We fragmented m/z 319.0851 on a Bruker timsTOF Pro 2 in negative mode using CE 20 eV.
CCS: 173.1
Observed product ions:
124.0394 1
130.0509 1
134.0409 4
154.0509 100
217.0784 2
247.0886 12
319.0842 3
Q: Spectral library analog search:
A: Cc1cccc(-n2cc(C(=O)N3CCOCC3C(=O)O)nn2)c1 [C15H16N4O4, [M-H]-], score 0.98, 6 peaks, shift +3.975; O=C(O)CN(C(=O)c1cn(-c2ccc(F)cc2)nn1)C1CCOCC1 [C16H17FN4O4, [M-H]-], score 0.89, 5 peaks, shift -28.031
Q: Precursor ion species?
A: [M-H]-
Q: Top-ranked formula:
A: C14H13FN4O4
Q: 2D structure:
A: O=C(O)C1COCCN1C(=O)c1cn(-c2ccc(F)cc2)nn1
